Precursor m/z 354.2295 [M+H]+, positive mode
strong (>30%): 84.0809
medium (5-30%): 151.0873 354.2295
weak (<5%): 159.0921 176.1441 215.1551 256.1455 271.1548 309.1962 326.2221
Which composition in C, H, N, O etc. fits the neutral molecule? C20H27N5O
Precursor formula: C20H28N5O+
Signature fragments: 84.0809 = tetrahydropyridinium (piperidine type)
Candidate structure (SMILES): CC(C)(C)C1CN(C(=O)c2cn(C3CCCNC3)nn2)c2ccccc21
Instrument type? Bruker timsTOF Pro 2
Energy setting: 20 eV
Collision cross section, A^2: 186.7
